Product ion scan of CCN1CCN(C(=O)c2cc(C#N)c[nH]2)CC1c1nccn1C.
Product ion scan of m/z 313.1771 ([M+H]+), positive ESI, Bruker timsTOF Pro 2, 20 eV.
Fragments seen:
83.0607	810	C4H7N2+
112.1004	29	C6H12N2+
113.1078	100	C6H13N2+
231.1245	999	C12H15N4O+
313.1775	231	C16H21N6O+
